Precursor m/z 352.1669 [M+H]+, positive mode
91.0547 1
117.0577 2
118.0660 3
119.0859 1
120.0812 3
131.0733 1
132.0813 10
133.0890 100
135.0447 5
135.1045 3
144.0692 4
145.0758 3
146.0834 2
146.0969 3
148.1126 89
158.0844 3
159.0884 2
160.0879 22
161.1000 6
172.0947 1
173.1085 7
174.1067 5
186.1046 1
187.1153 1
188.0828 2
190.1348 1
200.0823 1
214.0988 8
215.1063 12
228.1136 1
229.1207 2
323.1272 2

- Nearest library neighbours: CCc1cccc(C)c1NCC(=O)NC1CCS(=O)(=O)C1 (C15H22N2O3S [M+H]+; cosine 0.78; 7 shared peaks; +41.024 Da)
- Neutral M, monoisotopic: 351.1583
- Formula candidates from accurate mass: C20H21N3O3 (+3.8 ppm), C15H19F2N7O (-6.5 ppm), C13H26FN5OS2 (+9.5 ppm); 50 CHNOPSFCl formulas within 10 ppm
- What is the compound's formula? C20H21N3O3
- Known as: N-{[5-(2,3-dihydro-1,4-benzodioxin-2-yl)-1,2,4-oxadiazol-3-yl]methyl}-2-ethyl-6-methylaniline
- Tentative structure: CCc1cccc(C)c1NCc1noc(C2COc3ccccc3O2)n1
- MS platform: Bruker timsTOF Pro 2
- Which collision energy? 40 eV
- CCS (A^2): 182.0
